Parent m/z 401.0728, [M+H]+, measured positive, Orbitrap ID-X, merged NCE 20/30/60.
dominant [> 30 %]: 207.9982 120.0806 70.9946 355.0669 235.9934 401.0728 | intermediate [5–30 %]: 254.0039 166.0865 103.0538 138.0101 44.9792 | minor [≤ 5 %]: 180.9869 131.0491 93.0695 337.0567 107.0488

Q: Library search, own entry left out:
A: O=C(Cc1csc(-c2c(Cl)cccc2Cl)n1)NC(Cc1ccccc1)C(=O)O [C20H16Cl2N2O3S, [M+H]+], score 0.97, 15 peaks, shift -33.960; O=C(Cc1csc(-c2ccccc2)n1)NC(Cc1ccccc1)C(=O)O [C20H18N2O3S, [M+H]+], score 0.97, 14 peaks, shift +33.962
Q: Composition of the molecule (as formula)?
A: C20H17ClN2O3S
Q: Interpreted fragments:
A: 355.0669 C19H16ClN2OS+; 207.9982 C10H7ClNS+; 120.0806 C8H10N+
Q: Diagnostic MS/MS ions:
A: 120.0806 = phenylalanine immonium
Q: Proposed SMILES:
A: O=C(Cc1csc(-c2ccc(Cl)cc2)n1)NC(Cc1ccccc1)C(=O)O
